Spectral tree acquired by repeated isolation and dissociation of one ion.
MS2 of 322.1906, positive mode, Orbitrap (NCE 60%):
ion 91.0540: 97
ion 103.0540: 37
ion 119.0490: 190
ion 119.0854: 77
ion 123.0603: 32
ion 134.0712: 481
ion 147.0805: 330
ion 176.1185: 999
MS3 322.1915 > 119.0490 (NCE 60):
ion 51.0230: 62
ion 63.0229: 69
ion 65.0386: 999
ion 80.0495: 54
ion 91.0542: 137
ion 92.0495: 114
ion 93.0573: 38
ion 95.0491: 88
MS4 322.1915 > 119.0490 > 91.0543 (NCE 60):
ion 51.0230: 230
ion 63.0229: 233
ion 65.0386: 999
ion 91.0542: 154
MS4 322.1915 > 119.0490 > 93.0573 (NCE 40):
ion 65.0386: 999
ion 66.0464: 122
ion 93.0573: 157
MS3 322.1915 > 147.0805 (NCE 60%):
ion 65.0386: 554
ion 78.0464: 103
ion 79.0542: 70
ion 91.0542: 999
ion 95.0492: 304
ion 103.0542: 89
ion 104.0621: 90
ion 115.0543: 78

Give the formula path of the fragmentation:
C20H24N3O+ -(C12H17N3)-> C8H7O+ -(CO)-> C7H7+
C20H24N3O+ -(C10H13N3)-> C10H11O+
Adduct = [M+H]+
Formula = C20H23N3O
Smiles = C=CCc1cccc(CNc2nc3ccccc3n2CCC)c1O
